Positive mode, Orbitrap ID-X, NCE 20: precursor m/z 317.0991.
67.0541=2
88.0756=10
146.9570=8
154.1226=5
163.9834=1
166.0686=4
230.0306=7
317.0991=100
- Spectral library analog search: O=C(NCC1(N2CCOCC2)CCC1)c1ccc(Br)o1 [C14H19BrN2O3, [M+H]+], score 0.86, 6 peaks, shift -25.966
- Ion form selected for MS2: [M+H]+
- Which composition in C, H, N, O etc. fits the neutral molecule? C13H20N2O3S2
- Enter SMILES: O=S(=O)(NCC1(N2CCOCC2)CCC1)c1cccs1
